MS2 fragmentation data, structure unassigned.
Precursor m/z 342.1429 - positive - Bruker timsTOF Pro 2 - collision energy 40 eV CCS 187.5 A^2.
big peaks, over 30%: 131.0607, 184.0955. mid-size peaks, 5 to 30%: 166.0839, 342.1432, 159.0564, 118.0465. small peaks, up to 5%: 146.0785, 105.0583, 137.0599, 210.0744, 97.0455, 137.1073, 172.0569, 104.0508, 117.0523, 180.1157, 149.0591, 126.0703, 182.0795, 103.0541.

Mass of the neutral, [M+H]+ basis: 342.1429 - 1.0073 = 341.1356 Da
Taking C16H18F3N3O2 from the 57 candidates at 10 ppm (+1.5 ppm error, RDBE 8).
My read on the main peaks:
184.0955 C7H13F3NO+, loss of C9H6N2O
166.0839 C7H11F3N+, loss of C9H8N2O2
146.0785 C7H10F2N+, loss of C9H9FN2O2
131.0607 C8H7N2+, loss of C8H12F3NO2
Structure: O=C(Cc1ccc2[nH]ncc2c1)N1CCC(CO)(C(F)(F)F)CC1 (C16H18F3N3O2).
